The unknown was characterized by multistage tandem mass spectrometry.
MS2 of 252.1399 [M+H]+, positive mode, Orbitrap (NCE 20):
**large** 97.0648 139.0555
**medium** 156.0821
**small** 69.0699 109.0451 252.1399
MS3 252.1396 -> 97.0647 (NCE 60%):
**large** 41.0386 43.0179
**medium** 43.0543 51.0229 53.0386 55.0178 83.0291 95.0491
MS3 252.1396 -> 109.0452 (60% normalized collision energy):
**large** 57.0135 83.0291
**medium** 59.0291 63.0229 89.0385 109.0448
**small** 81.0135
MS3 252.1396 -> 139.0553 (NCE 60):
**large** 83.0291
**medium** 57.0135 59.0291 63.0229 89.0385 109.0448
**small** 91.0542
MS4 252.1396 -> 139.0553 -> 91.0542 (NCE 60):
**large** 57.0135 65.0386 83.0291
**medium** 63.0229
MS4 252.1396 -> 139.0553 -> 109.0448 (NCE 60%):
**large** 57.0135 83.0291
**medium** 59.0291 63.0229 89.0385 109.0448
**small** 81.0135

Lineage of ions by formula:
C14H19FNO2+ -(C8H10FNO)-> C6H9O+
C14H19FNO2+ -(C7H13NO2)-> C7H6F+
C14H19FNO2+ -(C6H11NO)-> C8H8FO+ -(CHFO)-> C7H7+
C14H19FNO2+ -(C6H11NO)-> C8H8FO+ -(CH2O)-> C7H6F+
Question: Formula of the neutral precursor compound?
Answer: C14H18FNO2
Question: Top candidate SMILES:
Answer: N(Cc1cc(F)ccc1OC)C(=O)C1CC1(C)C
